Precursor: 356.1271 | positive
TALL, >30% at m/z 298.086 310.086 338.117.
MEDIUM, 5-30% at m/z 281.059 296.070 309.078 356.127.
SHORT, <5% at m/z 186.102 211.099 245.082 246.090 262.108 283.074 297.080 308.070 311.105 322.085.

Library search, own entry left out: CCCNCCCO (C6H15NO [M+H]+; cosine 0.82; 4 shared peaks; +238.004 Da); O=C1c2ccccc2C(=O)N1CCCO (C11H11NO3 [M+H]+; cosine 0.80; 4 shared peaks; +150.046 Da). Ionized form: [M+H]+. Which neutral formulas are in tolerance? C14H23ClFNO6 (+0.1 ppm), C18H18ClN5O (-0.5 ppm), C13H23FNO7P (+0.6 ppm), C12H22FN3O6S (-4.3 ppm), C8H18F5N7OS (-4.4 ppm); 39 CHNOPSFCl formulas within 5 ppm. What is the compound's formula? C18H18ClN5O. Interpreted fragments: 338.117 C18H17ClN5+; 310.086 C16H13ClN5+; 298.086 C15H13ClN5+. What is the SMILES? OCCCNc1cc(-c2ccnc(Nc3cccc(Cl)c3)n2)ccn1. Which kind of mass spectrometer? Orbitrap ID-X. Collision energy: 45% (normalized).
